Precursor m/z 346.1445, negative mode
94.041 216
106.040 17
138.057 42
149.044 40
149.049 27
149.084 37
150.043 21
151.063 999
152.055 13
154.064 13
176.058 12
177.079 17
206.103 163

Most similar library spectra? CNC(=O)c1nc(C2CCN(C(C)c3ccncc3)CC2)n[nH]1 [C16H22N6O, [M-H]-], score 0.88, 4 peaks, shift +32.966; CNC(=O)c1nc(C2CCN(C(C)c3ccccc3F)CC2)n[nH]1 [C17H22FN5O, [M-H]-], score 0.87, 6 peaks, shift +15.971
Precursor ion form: [M-H]-
Mass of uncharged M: 347.1513
Candidate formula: C17H22ClN5O
Product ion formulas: 206.103 C9H12N5O-, 151.063 C6H7N4O-, 149.084 C7H9N4-, 94.041 C4H4N3-
Ring/double-bond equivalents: 9
Elucidated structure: CNC(=O)c1nc(C2CCN(C(C)c3ccccc3Cl)CC2)n[nH]1
Which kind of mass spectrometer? Bruker timsTOF Pro 2
Collision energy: 60 eV
Collision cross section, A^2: 193.6
